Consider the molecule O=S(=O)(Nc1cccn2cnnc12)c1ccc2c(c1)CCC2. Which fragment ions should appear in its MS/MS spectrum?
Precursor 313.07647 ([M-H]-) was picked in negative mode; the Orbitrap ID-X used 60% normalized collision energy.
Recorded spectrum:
63.96199	76% O2S-
93.02022	21%
105.03284	80%
115.05475	5% C9H7-
132.04382	30% C6H4N4-
132.05621	42%
133.05151	100% C6H5N4-
133.06501	13%
136.02229	7% C7H6NS-
181.03238	84% C9H9O2S-
197.10781	26%
249.11415	8%
313.07651	19% C15H13N4O2S-
